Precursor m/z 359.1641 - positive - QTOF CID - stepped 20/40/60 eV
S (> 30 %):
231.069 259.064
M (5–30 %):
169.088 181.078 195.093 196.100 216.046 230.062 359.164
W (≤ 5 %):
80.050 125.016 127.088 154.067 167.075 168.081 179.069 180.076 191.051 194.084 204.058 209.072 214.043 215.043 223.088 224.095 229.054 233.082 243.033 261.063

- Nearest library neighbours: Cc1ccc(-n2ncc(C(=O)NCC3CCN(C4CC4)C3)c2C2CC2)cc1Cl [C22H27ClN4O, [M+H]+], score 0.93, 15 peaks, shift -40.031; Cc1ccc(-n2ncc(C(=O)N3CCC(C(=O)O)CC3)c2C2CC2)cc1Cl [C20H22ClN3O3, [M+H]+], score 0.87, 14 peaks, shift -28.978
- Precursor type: [M+H]+
- Elemental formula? C19H23ClN4O
- Annotate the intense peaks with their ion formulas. 259.064 C14H12ClN2O+; 231.069 C13H12ClN2+; 196.100 C13H12N2+
- What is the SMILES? Cc1ccc(-n2ncc(C(=O)N3CCC(CN)C3)c2C2CC2)cc1Cl
